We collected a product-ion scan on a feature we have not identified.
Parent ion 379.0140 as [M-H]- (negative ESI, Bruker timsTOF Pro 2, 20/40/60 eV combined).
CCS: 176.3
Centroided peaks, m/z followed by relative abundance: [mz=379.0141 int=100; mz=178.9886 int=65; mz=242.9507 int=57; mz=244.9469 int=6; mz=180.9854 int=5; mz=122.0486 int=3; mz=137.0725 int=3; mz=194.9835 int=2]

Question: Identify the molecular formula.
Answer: C14H12ClF3N2O3S
Question: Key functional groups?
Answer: sulfonamide; benzene ring; pyridine; trifluoromethyl; aryl chloride
Question: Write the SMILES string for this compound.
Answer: Cc1ccn(C)c(=O)c1NS(=O)(=O)c1cc(Cl)cc(C(F)(F)F)c1
